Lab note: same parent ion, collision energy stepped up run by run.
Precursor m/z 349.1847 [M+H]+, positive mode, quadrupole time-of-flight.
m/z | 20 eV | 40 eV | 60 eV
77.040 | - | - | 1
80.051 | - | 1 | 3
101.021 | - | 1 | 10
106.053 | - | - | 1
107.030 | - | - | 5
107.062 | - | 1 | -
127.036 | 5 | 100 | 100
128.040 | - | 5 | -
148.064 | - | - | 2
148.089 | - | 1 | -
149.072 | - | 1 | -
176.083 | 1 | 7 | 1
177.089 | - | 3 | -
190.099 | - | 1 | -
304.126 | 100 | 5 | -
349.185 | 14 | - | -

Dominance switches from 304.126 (C16H16F2N3O+) to 127.036 (C7H5F2+) across the collision energy range.
formula	C18H22F2N4O
smiles	CNc1cc(C(=O)N(CCN(C)C)Cc2ccc(F)c(F)c2)ccn1
